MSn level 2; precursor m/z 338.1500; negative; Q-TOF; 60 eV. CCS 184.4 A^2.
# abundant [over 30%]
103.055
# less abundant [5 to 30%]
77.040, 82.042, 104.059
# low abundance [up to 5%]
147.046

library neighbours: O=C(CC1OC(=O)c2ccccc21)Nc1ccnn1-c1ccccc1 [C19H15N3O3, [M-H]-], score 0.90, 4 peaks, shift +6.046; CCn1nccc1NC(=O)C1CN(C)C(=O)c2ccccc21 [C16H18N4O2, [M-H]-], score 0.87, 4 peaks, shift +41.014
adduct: [M-H]-
neutral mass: 339.1583
formula: C19H21N3O3
rdbe: 11
smiles: O=C(CC1OC(=O)c2ccccc21)Nc1ccnn1C1CCCCC1
name: N-(1-cyclohexyl-1H-pyrazol-5-yl)-2-(3-oxo-1,3-dihydro-2-benzofuran-1-yl)acetamide
